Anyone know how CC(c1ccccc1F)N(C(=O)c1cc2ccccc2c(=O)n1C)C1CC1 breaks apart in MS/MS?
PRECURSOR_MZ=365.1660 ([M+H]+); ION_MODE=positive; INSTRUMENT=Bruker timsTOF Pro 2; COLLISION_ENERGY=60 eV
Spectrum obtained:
BIG PEAKS [above 30% of base peak]: m/z 158.060 [C10H8NO+]; 89.039; 171.056; 131.050; 159.068 [C10H9NO+]; 144.045; 103.055; 130.066; 116.052; 160.075 [C10H10NO+]
MID-SIZE PEAKS [5-30%]: m/z 153.045; 186.092
Ion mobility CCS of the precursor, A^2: 184.2
